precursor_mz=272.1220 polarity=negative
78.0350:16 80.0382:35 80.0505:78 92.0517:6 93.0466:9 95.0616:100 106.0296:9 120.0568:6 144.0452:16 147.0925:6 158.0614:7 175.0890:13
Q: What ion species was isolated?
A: [M-H]-
Q: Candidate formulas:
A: C12H17F2N3O2 (+1.4 ppm), C17H20ClN (+3.1 ppm), C14H24ClNS (-9.2 ppm); 14 CHNOPSFCl formulas within 10 ppm
Q: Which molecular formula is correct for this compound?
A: C12H17F2N3O2
Q: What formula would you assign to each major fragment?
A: 106.0296 C6H4NO-, 95.0616 C5H7N2-, 80.0505 C5H6N-, 80.0382 C4H4N2-, 78.0350 C5H4N-
Q: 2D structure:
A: CCc1cc(C(=O)N2CCC(F)(F)C(CO)C2)[nH]n1
Q: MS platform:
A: Bruker timsTOF Pro 2
Q: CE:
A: 60 eV
Q: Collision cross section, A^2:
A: 159.0
